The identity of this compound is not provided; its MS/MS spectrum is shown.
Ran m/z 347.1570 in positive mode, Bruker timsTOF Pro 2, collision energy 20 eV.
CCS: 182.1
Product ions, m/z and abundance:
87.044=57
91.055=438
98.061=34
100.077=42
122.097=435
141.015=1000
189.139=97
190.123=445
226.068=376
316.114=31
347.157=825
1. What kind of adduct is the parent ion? [M+H]+
2. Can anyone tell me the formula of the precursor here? C19H21F2N2O2+
3. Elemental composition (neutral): C19H20F2N2O2
4. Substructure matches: amide; benzene ring; aryl fluoride
5. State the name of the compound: N-benzyl-4-[(2,4-difluorophenyl)formamido]-N-methylbutanamide
6. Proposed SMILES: CN(Cc1ccccc1)C(=O)CCCNC(=O)c1ccc(F)cc1F
